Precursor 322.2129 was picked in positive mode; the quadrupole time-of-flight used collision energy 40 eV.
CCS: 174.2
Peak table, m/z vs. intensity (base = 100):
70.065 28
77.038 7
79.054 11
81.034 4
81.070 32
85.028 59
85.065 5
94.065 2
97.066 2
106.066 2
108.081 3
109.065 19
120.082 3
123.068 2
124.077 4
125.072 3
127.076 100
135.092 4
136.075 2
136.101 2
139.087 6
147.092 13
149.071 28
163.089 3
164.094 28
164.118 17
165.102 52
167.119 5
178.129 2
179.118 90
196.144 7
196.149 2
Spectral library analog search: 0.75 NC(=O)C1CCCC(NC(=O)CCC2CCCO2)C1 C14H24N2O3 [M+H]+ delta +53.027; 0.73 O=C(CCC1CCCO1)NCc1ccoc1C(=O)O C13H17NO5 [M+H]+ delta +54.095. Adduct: [M+H]+. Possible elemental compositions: C17H27N3O3 (+1.2 ppm), C17H27F4N (-7.3 ppm), C14H31N3O3S (-9.3 ppm); 15 CHNOPSFCl formulas within 10 ppm. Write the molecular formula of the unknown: C17H27N3O3. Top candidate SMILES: c1(C)nn(C)c(OC)c1C1CCCN1C(=O)CCC1CCCO1. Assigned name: 1-[2-(5-methoxy-1,3-dimethyl-1H-pyrazol-4-yl)pyrrolidin-1-yl]-3-(oxolan-2-yl)propan-1-one.
